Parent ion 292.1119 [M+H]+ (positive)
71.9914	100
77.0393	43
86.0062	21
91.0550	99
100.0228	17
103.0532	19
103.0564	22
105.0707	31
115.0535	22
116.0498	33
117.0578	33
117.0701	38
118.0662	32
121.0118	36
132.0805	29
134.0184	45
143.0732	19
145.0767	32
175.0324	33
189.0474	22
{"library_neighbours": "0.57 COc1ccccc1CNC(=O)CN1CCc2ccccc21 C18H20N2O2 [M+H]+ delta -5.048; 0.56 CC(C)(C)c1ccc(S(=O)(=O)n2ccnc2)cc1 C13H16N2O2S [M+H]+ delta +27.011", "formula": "C14H17N3O2S", "fragments": "117.0701 C9H9+; 91.0550 C7H7+; 77.0393 C6H5+", "diagnostic_ions": "91.0550 = benzyl/tropylium; 77.0393 = phenyl", "smiles": "C1COC(c2ccccc2)CN1c1nc(COC)ns1", "instrument": "Bruker timsTOF Pro 2", "collision_energy": "60 eV", "ccs": "167.8"}
